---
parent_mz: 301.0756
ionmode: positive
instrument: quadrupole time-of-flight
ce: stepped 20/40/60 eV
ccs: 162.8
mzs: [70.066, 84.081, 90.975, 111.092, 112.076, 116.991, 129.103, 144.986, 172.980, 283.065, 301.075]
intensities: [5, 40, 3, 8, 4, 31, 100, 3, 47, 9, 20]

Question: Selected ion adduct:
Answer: [M+H]+
Question: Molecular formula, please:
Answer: C13H14ClFN2O3
Question: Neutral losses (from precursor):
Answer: H2O (water) to 283.065
Question: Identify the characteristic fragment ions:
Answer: 84.081 = tetrahydropyridinium (piperidine type)
Question: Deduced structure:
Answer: CN1CCCC(NC(=O)c2cc(F)cc(Cl)c2O)C1=O
Question: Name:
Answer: 3-chloro-5-fluoro-2-hydroxy-N-(1-methyl-2-oxopiperidin-3-yl)benzamide
